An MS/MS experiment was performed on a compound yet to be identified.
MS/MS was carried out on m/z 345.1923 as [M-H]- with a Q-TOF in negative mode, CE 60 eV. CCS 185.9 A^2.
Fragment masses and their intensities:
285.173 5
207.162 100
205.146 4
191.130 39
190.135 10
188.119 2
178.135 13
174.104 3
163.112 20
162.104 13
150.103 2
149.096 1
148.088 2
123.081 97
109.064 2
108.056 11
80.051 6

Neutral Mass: 346.2005
Precursor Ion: C18H25N4O3-
Formula: C18H26N4O3
Smiles: CC(C)c1nc(CC2CCN(C(=O)C3(C(=O)O)CC=CC3)CC2)n[nH]1
